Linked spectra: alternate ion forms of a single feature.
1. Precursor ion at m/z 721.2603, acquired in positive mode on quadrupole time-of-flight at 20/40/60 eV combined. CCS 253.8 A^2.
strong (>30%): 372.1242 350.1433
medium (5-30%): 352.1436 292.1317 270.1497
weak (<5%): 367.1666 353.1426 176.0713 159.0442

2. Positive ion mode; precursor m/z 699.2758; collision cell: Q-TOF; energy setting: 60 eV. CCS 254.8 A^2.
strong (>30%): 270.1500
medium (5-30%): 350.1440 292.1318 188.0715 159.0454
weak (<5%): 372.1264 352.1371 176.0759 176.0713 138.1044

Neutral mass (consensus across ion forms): 349.1355 from 721.2603 as [2M+Na]+; 349.1343 from 699.2758 as [2M+H]+
- Empirical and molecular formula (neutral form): C18H23NO4S
- Annotate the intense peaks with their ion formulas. from the [2M+H]+ precursor, 270.1500 C17H20NO2+, 188.0715 C11H10NO2+, 176.0713 C10H10NO2+, 159.0454 C10H7O2+
- Elucidated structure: Cc1cccc2oc(C(=O)NCC3(S(C)(=O)=O)CCCCC3)cc12
